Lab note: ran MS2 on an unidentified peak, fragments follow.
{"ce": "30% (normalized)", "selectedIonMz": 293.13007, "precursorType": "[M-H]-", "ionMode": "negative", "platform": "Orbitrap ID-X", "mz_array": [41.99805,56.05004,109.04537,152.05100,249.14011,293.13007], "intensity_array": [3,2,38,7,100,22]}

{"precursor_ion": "C15H18FN2O3-", "fragments": "249.14011 C14H18FN2O-; 109.04537 C7H6F-", "diagnostic_ions": "41.99805 = cyanate", "formula": "C15H19FN2O3", "rdbe": "7", "groups": "carboxylic acid; amide; tertiary amine; benzene ring; aryl fluoride", "smiles": "Cc1cc(C(=O)N2CCCN(CC(=O)O)CC2)ccc1F"}
